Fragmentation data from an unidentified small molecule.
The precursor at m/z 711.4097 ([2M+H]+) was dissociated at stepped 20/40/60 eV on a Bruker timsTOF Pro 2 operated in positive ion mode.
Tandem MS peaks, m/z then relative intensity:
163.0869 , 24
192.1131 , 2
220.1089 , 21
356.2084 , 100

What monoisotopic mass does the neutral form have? 355.2008. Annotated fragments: 356.2084 C19H26N5O2+; 220.1089 C11H14N3O2+; 163.0869 C9H11N2O+. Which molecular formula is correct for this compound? C19H25N5O2. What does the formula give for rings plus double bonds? 10. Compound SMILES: Cc1nnc(C23CCCC2CN(C(=O)c2c4c(nn2C)CCCC4)C3)o1.
